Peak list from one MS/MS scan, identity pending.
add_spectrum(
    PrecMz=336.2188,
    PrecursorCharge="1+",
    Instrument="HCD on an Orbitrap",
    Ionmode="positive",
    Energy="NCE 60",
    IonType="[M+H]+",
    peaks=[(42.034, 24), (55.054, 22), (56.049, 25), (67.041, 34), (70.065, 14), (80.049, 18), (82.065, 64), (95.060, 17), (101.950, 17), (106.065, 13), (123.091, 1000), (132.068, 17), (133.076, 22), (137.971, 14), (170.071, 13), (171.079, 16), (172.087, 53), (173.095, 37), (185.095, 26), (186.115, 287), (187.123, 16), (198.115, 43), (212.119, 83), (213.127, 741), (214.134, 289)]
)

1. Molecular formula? C20H25N5
2. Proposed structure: Cc1cc(C(C)Nc2ccc(-c3cn4c(n3)CCCC4)cc2)nn1C
